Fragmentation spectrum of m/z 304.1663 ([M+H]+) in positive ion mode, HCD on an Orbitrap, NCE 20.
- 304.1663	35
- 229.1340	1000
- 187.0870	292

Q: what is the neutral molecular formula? C16H21N3O3
What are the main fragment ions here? 229.1340 C14H17N2O+, 187.0870 C11H11N2O+
Into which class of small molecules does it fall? Diazanaphthalenes / Benzodiazines
Canonical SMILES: CCCn1c(=O)c(CCCOC(=O)NC)nc2ccccc21
Compound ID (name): Bamaquimast
